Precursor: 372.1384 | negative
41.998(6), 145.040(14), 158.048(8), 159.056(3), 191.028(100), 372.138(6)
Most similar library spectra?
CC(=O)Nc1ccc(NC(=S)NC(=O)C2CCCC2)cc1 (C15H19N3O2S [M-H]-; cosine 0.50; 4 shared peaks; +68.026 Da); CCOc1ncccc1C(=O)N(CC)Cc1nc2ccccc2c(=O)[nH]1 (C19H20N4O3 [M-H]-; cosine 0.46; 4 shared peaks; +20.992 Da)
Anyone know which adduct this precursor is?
[M-H]-
Formulas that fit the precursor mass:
C19H23N3O3S (-0.9 ppm), C12H17F6N7 (+1.9 ppm), C12H20FN9O2S (+3.2 ppm), C20H24NO4P (+3.7 ppm); 41 CHNOPSFCl formulas within 5 ppm
Which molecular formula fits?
C19H23N3O3S
Identify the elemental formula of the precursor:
C19H22N3O3S-
Formula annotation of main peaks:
191.028 C9H7N2OS-; 159.056 C9H7N2O-; 158.048 C9H6N2O-; 145.040 C8H5N2O-; 41.998 CNO-
Substance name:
2-{[(3-{3-hydroxy-8-azabicyclo[3.2.1]octan-8-yl}-3-oxopropyl)sulfanyl]methyl}-3,4-dihydroquinazolin-4-one
Connectivity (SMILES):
C(SCCC(=O)N1C2CCC1CC(O)C2)c1nc(=O)c2ccccc2[nH]1
MS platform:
Orbitrap ID-X
CE:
NCE 15/20/60 merged
